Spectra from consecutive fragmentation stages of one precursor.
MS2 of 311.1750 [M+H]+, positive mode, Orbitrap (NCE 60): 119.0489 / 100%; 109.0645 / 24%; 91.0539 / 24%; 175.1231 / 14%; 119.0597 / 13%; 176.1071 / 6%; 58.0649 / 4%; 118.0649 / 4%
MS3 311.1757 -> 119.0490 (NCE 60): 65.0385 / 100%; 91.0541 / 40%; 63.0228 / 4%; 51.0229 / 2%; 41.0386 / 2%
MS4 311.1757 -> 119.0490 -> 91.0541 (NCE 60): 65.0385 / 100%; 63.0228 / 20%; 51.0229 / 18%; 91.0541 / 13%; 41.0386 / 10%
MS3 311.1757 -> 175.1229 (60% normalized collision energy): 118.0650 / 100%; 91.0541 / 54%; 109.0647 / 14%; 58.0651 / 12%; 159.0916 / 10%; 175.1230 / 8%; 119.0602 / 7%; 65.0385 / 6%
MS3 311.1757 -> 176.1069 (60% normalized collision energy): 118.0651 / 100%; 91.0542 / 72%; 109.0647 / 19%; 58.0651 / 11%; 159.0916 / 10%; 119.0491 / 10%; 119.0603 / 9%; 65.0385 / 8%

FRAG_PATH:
C19H23N2O2+ -(C11H16N2O)-> C8H7O+ -(CO)-> C7H7+
C19H23N2O2+ -(C8H8O2)-> C11H15N2+
C19H23N2O2+ -(C8H9NO)-> C11H14NO+
{"formula": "C19H22N2O2", "smiles": "Cc1cccc(C(=O)NCC(C)NC(=O)c2cccc(C)c2)c1", "name": "3-methyl-N-{1-methyl-2-[(3-methylbenzoyl)amino]ethyl}benzamide"}
